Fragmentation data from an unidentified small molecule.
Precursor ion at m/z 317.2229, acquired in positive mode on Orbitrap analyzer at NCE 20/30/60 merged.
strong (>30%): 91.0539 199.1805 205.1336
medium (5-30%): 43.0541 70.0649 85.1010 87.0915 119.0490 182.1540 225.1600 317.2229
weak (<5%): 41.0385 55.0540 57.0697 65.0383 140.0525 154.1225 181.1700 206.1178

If [M+H]+ is correct, the neutral compound is 317.2229 - 1.0073 = 316.2156 Da.
With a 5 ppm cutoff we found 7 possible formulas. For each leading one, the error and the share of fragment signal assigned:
C12H28N8S -0.4 ppm, 61%
C19H28N2O2 +1.7 ppm, 99%
C16H29FN2O3 -1.9 ppm, 47%
C9H26F2N8O2 +3.0 ppm, 18%
C14H29ClN6 +4.4 ppm, 39%
m/z 199.1805 is explained by C19H28N2O2 as C11H23N2O+; no subformula of C12H28N8S matches it.
Taking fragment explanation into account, C19H28N2O2 ranks highest (+1.7 ppm; RDBE 7).
Going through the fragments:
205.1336 C12H17N2O+, loss of C7H12O
199.1805 C11H23N2O+, loss of C8H6O
119.0490 C8H7O+, loss of C11H22N2O
91.0539 C7H7+, loss of C12H22N2O2
87.0915 C4H11N2+, loss of C15H18O2
85.1010 C6H13+, loss of C13H16N2O2
70.0649 C4H8N+, loss of C15H21NO2; pyrrolinium (proline/pyrrolidine immonium)
Here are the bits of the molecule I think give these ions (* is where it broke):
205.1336 *NC1CCN(C(=O)C2C=CC=CC=C2)C1
199.1805 *N1CCC(NC(=O)C(C)CC(C)C)C1
119.0490 *C(=O)C1C=CC=CC=C1
91.0539 *C1C=CC=CC=C1
Compound: N-[(3S)-1-(cyclohepta-2,4,6-triene-1-carbonyl)pyrrolidin-3-yl]-2,4-dimethylpentanamide. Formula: C19H28N2O2. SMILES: C1=CC=CC(C(=O)N2CCC(NC(=O)C(C)CC(C)C)C2)C=C1.
Note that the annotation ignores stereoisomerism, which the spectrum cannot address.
